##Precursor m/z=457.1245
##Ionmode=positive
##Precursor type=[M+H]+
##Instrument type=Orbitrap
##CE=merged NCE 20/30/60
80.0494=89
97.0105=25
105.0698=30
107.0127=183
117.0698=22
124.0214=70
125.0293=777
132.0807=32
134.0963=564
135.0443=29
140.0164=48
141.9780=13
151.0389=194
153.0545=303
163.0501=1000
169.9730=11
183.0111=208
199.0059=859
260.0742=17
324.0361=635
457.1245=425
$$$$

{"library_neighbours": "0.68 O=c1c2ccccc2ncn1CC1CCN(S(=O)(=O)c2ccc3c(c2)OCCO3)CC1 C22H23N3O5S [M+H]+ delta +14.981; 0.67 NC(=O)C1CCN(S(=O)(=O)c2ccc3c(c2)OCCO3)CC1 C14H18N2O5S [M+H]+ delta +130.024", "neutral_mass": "456.1177", "candidate_formulas": "C24H23ClFN2O2P (+0.6 ppm), C23H24N2O4S2 (-1.2 ppm), C20H23Cl2F5N2 (+3.0 ppm), C23H22ClFN4OS (-3.2 ppm), C17H20F4N2O8 (+3.6 ppm); 178 CHNOPSFCl formulas within 5 ppm", "formula": "C23H24N2O4S2", "smiles": "O=S(=O)(NCC(c1ccsc1)N1CCc2ccccc2C1)c1ccc2c(c1)OCCO2"}
